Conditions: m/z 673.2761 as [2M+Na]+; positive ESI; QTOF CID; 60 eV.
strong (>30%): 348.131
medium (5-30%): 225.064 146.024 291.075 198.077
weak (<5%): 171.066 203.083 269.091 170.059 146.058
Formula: C18H19N3O3
Fragments: 348.131 C18H19N3NaO3+, 291.075 C15H12N2NaO3+, 225.064 C11H10N2NaO2+, 146.024 C8H4NO2+
Groups: amide, benzene ring
Smiles: O=C(NC1CC1)c1ccccc1NC(=O)c1noc2c1CCCC2
Name: N-[2-(cyclopropylcarbamoyl)phenyl]-4,5,6,7-tetrahydro-1,2-benzoxazole-3-carboxamide
